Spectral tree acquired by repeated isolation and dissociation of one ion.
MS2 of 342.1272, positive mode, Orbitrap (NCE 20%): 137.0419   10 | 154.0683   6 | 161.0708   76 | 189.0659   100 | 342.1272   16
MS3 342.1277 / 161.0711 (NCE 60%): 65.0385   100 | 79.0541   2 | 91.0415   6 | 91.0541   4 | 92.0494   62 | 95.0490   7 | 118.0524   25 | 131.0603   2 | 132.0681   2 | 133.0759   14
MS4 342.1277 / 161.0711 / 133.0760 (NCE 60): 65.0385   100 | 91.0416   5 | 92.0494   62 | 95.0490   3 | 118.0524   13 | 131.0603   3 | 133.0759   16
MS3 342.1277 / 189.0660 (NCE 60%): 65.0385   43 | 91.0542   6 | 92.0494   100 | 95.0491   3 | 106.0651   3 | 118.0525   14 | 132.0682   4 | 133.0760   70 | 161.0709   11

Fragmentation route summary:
C18H20N3O2S+, minus C9H11NOS gives C9H9N2O+, minus CO gives C8H9N2+
C18H20N3O2S+, minus C8H11NS gives C10H9N2O2+
adduct	[M+H]+
formula	C18H19N3O2S
smiles	Cn1c(=O)n(CC(=O)N2CCCC2c2ccsc2)c2ccccc21
